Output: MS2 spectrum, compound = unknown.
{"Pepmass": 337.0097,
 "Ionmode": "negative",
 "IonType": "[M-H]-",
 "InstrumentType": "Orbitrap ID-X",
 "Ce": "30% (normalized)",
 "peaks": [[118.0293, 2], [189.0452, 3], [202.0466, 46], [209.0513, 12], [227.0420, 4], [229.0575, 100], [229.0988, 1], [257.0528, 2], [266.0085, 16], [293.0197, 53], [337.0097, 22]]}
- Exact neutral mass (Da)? 338.0173
- Precursor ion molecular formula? C14H7F2N2O4S-
- MS2 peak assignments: 293.0197 C13H7F2N2O2S-; 266.0085 C12H6F2NO2S-
- m/z 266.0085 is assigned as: C12H6F2NO2S-
- What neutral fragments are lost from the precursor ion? CO2 (carbon dioxide) to 293.0197
- What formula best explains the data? C14H8F2N2O4S
- Rings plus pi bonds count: 11
- Groups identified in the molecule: carboxylic acid, aniline nitrogen, nitrile, sulfonamide, benzene ring, aryl fluoride
- Can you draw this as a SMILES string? N#Cc1ccccc1S(=O)(=O)Nc1cc(F)c(F)cc1C(=O)O
